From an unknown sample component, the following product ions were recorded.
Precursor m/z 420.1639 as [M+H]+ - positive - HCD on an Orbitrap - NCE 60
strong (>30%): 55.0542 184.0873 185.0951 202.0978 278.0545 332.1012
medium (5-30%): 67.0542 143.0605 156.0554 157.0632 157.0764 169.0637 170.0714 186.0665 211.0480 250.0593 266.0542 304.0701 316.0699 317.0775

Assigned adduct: [M+H]+. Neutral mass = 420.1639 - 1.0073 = 419.1566 Da.
Accurate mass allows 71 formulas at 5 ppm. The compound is C20H20F3N5O2 (-0.7 ppm, 12 rings plus double bonds).
Interpreting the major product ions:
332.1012 C17H13F3N3O+, loss of C3H8N2O
316.0699 C16H9F3N3O+, loss of C4H12N2O
304.0701 C15H9F3N3O+, loss of C5H12N2O
278.0545 C13H7F3N3O+, loss of C7H14N2O
202.0978 C11H12N3O+, loss of C9H9F3N2O
184.0873 C11H10N3+, loss of C9H11F3N2O2
55.0542 C4H7+, loss of C16H14F3N5O2
Confirmed: CC(NCc1nc2ccc(Oc3cc(F)c(F)c(F)c3)nc2n1C1CCC1)C(N)=O (C20H20F3N5O2).
